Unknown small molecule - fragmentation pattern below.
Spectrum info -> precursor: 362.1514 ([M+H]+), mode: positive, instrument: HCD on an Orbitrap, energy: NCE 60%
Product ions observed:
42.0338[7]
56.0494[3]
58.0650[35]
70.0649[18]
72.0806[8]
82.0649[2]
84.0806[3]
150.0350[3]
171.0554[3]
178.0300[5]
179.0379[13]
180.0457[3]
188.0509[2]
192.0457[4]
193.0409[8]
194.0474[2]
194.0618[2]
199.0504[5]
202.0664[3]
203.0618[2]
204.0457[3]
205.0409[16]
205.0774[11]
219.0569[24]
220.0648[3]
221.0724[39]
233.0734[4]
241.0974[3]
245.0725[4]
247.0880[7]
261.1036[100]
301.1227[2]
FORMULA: C18H20FN3O4
SMILES: CC1COc2c(N3CCN(C)CC3)c(F)cc3c(=O)c(C(=O)O)cn1c23
NAME: Levofloxacin
